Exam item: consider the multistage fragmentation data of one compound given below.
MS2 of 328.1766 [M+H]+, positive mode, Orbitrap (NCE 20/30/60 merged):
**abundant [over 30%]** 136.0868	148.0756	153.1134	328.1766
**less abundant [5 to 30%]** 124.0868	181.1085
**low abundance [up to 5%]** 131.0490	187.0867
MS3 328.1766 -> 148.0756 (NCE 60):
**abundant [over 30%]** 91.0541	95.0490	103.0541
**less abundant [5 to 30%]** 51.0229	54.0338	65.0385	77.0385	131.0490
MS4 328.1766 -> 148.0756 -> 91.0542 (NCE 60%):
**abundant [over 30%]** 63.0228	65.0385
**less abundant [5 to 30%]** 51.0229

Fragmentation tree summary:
C17H22N5O2+ -(C8H12N4O)-> C9H10NO+ -(C2H3NO)-> C7H7+
FORMULA	C17H21N5O2
SMILES	O=C(NCc1nnc2n1CCCC2)C1NCCOc2ccccc21
NAME	N-({5H,6H,7H,8H-[1,2,4]triazolo[4,3-a]pyridin-3-yl}methyl)-2,3,4,5-tetrahydro-1,4-benzoxazepine-5-carboxamide
